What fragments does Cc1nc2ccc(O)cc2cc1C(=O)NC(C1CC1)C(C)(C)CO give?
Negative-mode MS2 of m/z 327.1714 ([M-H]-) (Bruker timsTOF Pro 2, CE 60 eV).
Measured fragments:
m/z	Abund (%)	Annotation
157.0535	100	C10H7NO-
158.0614	46	C10H8NO-
169.0425	36	C10H5N2O-
183.0910	20
197.0304	21
225.0669	37	C13H9N2O2-
239.0809	49	C14H11N2O2-
253.1002	53	C15H13N2O2-
CCS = 190.6
